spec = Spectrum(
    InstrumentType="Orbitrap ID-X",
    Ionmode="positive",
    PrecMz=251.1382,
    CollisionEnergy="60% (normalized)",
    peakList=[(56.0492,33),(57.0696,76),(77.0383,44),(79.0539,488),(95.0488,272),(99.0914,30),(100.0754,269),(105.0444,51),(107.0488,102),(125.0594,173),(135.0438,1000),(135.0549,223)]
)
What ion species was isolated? [M+H]+. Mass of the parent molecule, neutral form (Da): 250.1317. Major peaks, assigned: 135.0438 C8H7O2+, 107.0488 C7H7O+, 100.0754 C5H10NO+, 95.0488 C6H7O+, 79.0539 C6H7+. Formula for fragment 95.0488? C6H7O+. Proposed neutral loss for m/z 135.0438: C5H12N2O. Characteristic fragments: 77.0383 = phenyl, 57.0696 = butyl cation. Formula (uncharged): C13H18N2O3. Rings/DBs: 6. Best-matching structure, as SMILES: Cc1cc(C(=O)NCCCCC(N)=O)ccc1O.
